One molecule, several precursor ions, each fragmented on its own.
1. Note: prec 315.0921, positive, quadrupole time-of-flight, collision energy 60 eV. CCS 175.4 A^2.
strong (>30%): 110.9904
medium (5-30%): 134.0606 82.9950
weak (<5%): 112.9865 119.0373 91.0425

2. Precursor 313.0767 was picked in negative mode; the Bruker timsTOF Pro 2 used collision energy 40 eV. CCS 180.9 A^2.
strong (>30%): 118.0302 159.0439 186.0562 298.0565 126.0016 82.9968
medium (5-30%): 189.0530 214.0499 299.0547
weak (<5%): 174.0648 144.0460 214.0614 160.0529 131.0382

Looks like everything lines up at 314.0848 from 315.0921 as [M+H]+; 314.0840 from 313.0767 as [M-H]- neutral.
{"formula": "C15H14N4O2S", "fragments": "from the [M+H]+ precursor, 110.9904 C5H3OS+; 82.9950 C4H3S+", "smiles": "COc1ccc(-c2nc(CNC(=O)c3cccs3)n[nH]2)cc1"}
